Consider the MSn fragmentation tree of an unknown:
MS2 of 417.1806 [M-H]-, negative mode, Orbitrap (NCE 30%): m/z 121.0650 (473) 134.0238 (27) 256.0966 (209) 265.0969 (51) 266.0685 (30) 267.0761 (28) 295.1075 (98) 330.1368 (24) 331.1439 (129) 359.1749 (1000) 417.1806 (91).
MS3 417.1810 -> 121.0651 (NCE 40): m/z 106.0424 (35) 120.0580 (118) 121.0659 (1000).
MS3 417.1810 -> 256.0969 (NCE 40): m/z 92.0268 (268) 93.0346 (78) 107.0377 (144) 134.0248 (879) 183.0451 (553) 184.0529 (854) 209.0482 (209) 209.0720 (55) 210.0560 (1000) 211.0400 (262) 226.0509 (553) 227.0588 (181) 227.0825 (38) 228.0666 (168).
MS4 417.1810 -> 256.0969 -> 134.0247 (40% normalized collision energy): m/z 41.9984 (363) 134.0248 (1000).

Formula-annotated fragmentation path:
C25H25N2O4- -(C17H16N2O3)-> C8H9O-
FORMULA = C25H26N2O4
SMILES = CCOc1ccccc1NC(=O)c1cccc(NC(=O)COc2c(C)cccc2C)c1
